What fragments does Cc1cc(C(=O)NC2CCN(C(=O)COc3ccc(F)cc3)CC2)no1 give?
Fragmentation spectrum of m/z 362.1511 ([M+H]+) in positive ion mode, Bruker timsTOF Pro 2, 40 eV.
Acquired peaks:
125.0405: 100.0 C7H6FO+
97.0763: 43.0 C5H9N2+
97.0450: 32.0 C6H6F+
82.0651: 28.7 C5H8N+
95.0293: 25.7 C6H4F+
139.0875: 24.6
83.0731: 24.4 C5H9N+
84.0806: 20.7 C5H10N+
80.0494: 14.1 C5H6N+
179.0819: 13.9 C9H11N2O2+
96.0811: 13.9 C6H10N+
97.0887: 13.8 C6H11N+
